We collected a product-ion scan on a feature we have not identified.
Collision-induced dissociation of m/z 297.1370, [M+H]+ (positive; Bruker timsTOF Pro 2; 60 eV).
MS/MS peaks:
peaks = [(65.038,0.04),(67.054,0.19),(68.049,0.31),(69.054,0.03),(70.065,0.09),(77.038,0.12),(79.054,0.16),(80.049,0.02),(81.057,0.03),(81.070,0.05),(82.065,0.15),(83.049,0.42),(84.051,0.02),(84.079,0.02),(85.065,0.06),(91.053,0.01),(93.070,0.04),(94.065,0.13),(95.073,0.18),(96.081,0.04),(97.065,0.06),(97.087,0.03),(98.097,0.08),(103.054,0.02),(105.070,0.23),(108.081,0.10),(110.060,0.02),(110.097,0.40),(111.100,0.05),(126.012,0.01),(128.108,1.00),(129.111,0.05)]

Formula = C15H21ClN2O2
Smiles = c1cc(Cl)ccc1NC(=O)CCN1CCC(CO)CC1
